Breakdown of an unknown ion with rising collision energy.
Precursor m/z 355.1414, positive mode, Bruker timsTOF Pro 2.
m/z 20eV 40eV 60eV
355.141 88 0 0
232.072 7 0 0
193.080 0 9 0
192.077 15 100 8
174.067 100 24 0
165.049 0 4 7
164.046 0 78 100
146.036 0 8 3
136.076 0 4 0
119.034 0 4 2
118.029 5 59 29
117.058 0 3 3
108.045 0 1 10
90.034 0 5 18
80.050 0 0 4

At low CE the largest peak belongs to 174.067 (C9H8N3O+); by high CE, 164.046 (C7H6N3O2+) is largest.
Q: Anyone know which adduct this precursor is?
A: [M+H]+
Q: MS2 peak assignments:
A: 192.077 C9H10N3O2+, 174.067 C9H8N3O+, 164.046 C7H6N3O2+, 118.029 C7H4NO+, 90.034 C6H4N+
Q: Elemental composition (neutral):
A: C18H18N4O4
Q: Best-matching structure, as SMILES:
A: CCn1nnc2cc(C(=O)OCC(=O)Nc3ccc(OC)cc3)ccc21
